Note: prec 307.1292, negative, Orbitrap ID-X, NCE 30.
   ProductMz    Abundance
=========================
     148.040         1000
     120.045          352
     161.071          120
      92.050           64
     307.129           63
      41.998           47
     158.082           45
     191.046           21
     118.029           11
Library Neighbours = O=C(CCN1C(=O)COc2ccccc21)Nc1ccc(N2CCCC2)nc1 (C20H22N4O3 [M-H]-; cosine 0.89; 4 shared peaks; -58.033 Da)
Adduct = [M-H]-
Formula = C15H20N2O5
Diagnostic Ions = 41.998 = cyanate
Smiles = COCCC(C)(O)CNC(=O)Cn1c(=O)oc2ccccc21
